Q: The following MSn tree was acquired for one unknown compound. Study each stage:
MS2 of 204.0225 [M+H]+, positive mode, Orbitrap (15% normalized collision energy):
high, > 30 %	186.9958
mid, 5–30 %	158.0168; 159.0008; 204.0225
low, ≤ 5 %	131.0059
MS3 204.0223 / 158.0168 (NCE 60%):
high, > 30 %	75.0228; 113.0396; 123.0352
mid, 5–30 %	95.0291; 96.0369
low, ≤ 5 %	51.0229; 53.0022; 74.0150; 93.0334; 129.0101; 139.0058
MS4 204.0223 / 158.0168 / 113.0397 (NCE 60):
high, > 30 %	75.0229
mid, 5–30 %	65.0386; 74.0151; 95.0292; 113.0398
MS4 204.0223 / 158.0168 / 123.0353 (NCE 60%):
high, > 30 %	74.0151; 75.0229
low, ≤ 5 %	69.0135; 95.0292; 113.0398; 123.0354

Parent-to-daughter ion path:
C8H8ClFNO2+, minus CH2O2 gives C7H6ClFN+
Neutral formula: C8H7ClFNO2
Structure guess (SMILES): NC(C(=O)O)c1ccc(Cl)c(F)c1
